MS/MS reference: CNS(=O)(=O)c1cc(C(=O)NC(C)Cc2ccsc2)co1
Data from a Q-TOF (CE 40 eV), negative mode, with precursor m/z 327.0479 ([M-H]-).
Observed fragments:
[64.9708,3.9][HO2S-]  [81.0215,3.4]  [93.9969,100.0][CH4NO2S-]  [96.0467,7.1]  [97.0118,3.4][C5H5S-]  [123.0198,3.0]  [136.0406,11.0][C7H6NO2-]  [165.0674,3.4]
[166.0324,7.5][C8H8NOS-]  [203.0153,3.8]  [208.0444,12.1]  [234.0595,7.6][C12H12NO2S-]
